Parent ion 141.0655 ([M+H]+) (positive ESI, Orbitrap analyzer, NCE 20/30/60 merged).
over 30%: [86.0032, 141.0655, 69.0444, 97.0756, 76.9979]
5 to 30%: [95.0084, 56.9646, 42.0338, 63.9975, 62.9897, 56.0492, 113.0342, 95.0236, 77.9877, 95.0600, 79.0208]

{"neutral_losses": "C2H4 (ethylene) to 113.0342; CO2 (carbon dioxide) to 97.0756; CH2O2 (formic acid (or H2O + CO)) to 95.0600", "formula": "C6H8N2O2", "smiles": "CCc1[nH]ncc1C(=O)O"}
